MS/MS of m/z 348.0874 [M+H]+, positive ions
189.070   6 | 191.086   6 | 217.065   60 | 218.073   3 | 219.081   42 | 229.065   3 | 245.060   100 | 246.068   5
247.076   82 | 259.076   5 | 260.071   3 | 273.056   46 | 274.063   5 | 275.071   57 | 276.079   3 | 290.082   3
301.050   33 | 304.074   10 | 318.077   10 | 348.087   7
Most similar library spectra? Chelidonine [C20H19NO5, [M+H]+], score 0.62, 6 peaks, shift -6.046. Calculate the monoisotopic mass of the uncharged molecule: 347.0794. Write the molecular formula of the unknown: C20H13NO5. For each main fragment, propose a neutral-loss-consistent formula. 304.074 C19H12O4+; 301.050 C19H9O4+; 275.071 C18H11O3+; 273.056 C18H9O3+; 247.076 C17H11O2+; 245.060 C17H9O2+; 219.081 C16H11O+; 217.065 C16H9O+. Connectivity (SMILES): O=C1NCc2c1cc1ccc3c(c1c2-c1ccc2c(c1)OCO2)OCO3. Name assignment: Helioxanthin derivative 5-4-2. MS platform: Orbitrap ID-X. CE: NCE 45%.
